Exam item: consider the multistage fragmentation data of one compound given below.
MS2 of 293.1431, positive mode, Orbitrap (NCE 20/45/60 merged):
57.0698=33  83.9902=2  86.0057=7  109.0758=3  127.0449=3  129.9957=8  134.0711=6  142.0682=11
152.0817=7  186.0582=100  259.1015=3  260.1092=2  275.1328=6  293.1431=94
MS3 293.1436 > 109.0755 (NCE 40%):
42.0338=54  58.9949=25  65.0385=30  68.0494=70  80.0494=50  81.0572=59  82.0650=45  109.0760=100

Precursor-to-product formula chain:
C14H21N4OS+ -(C8H12N2OS)-> C6H9N2+
1. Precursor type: [M+H]+
2. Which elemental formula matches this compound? C14H20N4OS
3. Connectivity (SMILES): CCc1nn(C)cc1NC(=O)c1csc(C(C)(C)C)n1
